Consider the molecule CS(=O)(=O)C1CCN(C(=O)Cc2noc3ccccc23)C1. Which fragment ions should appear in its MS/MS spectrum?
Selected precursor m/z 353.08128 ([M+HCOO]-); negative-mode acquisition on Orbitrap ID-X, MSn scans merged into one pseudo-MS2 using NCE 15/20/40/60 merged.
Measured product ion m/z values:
strong (>30%): 44.99781 78.98583 307.07619
medium (5-30%): 63.96224 118.02976 133.03285 174.04352 175.05132
weak (<5%): 92.02675 187.05111 280.06495
